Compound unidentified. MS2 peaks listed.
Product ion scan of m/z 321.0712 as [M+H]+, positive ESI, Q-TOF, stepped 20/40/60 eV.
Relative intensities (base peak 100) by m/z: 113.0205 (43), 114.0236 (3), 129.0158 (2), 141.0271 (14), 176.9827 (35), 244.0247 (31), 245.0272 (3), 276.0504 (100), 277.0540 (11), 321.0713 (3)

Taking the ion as [M+H]+, the neutral mass is 321.0712 - 1.0073 = 320.0639 Da.
Q: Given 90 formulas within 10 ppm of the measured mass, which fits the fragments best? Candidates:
C8H13FN8OS2 +0.5 ppm, 96%
C12H14F2N2O4S -1.0 ppm, 96%
C9H15F3N2O5S -4.5 ppm, 96%
Fragment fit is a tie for C12H14F2N2O4S and C8H13FN8OS2. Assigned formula C12H14F2N2O4S (-1.0 ppm, RDBE 6).
With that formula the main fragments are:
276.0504 C11H12F2NO3S+, loss of formamide (or NH3 + CO) (CH3NO)
244.0247 C10H8F2NO2S+, loss of C2H7NO2
176.9827 C6H3F2O2S+, loss of C6H12N2O2
113.0205 C6H3F2+, loss of C6H12N2O4S
Structural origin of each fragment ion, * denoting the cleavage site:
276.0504 *C1CC(OC)CN1S(=O)(=O)c1cccc(F)c1F
244.0247 *C1CC(*)N(S(=O)(=O)c2cccc(F)c2F)C1
176.9827 *S(=O)(=O)c1cccc(F)c1F
113.0205 *c1cccc(F)c1F
Conclusion: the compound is COC1CC(C(N)=O)N(S(=O)(=O)c2cccc(F)c2F)C1, formula C12H14F2N2O4S.
